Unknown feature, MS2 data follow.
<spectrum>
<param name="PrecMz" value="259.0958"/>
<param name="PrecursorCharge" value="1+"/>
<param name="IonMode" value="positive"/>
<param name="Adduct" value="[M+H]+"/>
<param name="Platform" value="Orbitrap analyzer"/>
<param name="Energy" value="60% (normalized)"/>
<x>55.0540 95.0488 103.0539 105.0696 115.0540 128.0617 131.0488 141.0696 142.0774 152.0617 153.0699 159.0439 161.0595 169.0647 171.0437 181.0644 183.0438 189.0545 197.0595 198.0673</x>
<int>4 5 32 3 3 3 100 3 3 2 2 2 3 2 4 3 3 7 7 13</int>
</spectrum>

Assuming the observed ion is [M+H]+, M is 259.0958 - 1.0073 = 258.0885 Da.
At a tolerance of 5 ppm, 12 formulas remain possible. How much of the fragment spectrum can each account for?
C9H15N4O3P +1.3 ppm, 98%
C13H16F2OS -1.8 ppm, 78%
C15H14O4 -2.7 ppm, 100%
C6H16FN4O4P -3.1 ppm, 95%
C8H11FN6O3 +3.3 ppm, 100%
Tie-break: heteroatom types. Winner C15H14O4 (-2.7 ppm, RDBE 9); runner-up C8H11FN6O3 needs more element kinds.
Main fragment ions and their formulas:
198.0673 C13H10O2+, loss of C2H5O2
197.0595 C13H9O2+, loss of C2H6O2
189.0545 C11H9O3+, loss of C4H6O
171.0437 C11H7O2+, loss of C4H8O2
131.0488 C9H7O+, loss of C6H8O3
115.0540 C9H7+, loss of C6H8O4
103.0539 C8H7+, loss of C7H8O4
55.0540 C4H7+, loss of C11H8O4
Product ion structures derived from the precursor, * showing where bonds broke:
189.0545 *Cc1c(OC)ccc2ccc(=O)oc12
Top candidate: Murrayone, C15H14O4, SMILES c1cc(OC)c(CC(=O)C(=C)C)c2oc(=O)ccc12
Predicted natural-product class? Shikimates and Phenylpropanoids > Coumarins
Which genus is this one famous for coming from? Murraya
